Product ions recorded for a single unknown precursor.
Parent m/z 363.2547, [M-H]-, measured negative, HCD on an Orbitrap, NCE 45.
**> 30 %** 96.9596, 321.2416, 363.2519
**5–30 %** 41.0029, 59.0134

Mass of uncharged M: 364.2614
Molecular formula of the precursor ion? C22H35O4-
Which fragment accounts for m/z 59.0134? C2H3O2-
Which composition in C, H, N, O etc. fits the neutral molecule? C22H36O4
Ring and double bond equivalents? 5
Class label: Lipids and lipid-like molecules > Prenol lipids > Diterpenoids
SMILES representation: CC1(COC(C)=O)CCCC2(C)C(CCC(C)CC(=O)O)C(=C)CCC12
